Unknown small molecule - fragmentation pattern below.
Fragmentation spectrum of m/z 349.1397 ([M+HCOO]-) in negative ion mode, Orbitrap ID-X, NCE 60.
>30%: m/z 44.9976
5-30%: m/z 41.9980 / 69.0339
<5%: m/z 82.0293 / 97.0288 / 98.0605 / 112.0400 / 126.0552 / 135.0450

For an [M+HCOO]- ion, the uncharged species has mass 349.1397 - 44.9982 = 304.1415 Da.
Considering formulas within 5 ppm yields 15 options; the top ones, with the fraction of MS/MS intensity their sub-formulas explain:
C11H21ClN6O2 +0.1 ppm, 100%
C10H21N6O3P +0.7 ppm, 100%
C16H20N2O4 -2.7 ppm, 100%
Parsimony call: C16H20N2O4 (-2.7 ppm, RDBE 8) beats C11H21ClN6O2, which covers the fragments equally but needs more heteroatom kinds.
Interpreting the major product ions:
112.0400 C5H6NO2-, loss of C12H15NO4
97.0288 C5H5O2-, loss of C12H16N2O4
69.0339 C4H5O-, loss of C13H16N2O5
41.9980 CNO-, loss of C16H21NO5; cyanate
It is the C16H20N2O4 compound drawn as Cc1noc(C)c1CC(=O)NCC1(O)CCCc2occc21.
